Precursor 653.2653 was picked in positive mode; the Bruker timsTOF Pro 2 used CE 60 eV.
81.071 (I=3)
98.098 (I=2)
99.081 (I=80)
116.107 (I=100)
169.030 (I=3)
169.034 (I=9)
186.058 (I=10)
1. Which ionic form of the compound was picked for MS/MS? [2M+H]+
2. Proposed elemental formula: C15H22N2O4S
3. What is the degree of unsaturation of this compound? 6
4. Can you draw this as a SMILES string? CC(NC(=O)NCc1ccc(S(C)(=O)=O)cc1)C1CCCO1
